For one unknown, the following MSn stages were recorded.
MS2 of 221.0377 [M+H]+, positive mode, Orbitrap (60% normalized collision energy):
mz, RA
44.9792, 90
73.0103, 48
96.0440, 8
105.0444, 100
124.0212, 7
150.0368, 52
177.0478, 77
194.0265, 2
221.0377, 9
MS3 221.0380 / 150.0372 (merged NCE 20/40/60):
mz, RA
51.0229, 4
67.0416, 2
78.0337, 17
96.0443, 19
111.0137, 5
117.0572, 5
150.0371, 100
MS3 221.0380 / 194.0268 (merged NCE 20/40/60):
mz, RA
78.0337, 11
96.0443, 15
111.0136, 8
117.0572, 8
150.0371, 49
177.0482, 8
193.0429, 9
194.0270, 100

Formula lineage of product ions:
C10H9N2O2S+, minus CHN gives C9H8NO2S+
Q: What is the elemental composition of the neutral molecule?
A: C10H8N2O2S
Q: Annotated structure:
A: Cc1nc(-c2cccnc2)sc1C(=O)O
